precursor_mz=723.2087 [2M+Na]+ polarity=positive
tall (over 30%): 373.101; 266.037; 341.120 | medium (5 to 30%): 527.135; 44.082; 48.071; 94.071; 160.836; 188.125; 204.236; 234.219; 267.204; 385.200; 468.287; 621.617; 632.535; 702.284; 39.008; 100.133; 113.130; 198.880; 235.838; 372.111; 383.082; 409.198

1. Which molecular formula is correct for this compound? C17H19FN2O3S
2. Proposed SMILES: CC(C)N(C)S(=O)(=O)c1ccc(NC(=O)c2ccccc2F)cc1
3. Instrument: Bruker timsTOF Pro 2
4. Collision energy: 60 eV
5. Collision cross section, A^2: 262.3
